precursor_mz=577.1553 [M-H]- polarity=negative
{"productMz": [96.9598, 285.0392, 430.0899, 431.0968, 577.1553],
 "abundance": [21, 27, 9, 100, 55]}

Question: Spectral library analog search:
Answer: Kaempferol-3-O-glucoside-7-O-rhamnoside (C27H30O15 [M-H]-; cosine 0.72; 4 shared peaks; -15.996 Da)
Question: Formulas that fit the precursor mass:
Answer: C26H37Cl2F5S2 (-1.4 ppm), C27H30O14 (-1.7 ppm), C28H25F2N6O4P (-3.0 ppm), C19H28FN8O10P (-4.2 ppm), C18H32ClF5N4O7S (+4.4 ppm); 397 CHNOPSFCl formulas within 5 ppm
Question: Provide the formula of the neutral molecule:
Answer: C27H30O14
Question: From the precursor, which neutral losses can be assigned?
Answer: C6H10O4 (an anhydro-deoxyhexose) to 431.0968
Question: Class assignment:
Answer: Flavonoids / Flavonoid glycosides
Question: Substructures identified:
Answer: phenol; alcohol; glycoside; benzene ring
Question: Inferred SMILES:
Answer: CC1OC(Oc2cc(O)c3c(=O)c(OC4OC(C)C(O)C(O)C4O)c(-c4ccc(O)cc4)oc3c2)C(O)C(O)C1O
Question: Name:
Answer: Kaempferitrin
Question: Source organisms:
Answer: Arabidopsis thaliana, Chenopodiastrum murale, Justicia spicigera, Humulus lupulus and others
Question: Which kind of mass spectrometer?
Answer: Orbitrap ID-X
Question: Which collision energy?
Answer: 20% (normalized)
